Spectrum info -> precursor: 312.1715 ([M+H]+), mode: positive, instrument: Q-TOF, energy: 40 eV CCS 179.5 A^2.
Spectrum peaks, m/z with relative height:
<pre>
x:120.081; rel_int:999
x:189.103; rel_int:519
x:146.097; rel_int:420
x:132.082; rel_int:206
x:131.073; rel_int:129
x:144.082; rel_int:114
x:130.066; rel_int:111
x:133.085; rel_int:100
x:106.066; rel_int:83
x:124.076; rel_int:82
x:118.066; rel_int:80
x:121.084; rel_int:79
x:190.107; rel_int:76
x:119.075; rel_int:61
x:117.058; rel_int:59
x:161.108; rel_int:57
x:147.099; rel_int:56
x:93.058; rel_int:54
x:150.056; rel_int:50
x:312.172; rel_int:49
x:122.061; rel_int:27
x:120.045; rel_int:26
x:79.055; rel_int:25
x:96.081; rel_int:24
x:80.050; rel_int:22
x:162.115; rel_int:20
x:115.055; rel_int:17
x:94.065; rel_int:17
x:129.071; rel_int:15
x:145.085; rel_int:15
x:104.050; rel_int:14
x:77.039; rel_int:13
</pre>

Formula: C18H21N3O2
Smiles: c1cc(C2CCCN(C(=O)c3noc4c3CCCC4)C2)ccn1
Name: 3-[3-(pyridin-4-yl)piperidine-1-carbonyl]-4,5,6,7-tetrahydro-1,2-benzoxazole
